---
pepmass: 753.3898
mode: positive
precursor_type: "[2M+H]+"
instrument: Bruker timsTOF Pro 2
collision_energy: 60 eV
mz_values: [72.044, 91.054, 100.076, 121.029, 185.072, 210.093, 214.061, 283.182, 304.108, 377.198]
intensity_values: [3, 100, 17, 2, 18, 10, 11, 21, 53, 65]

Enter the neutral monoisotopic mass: 376.1899. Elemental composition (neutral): C22H24N4O2. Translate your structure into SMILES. c1c(C(=O)Nc2ccc(C(=O)N(CC)CC)cc2)cnn1Cc1ccccc1.
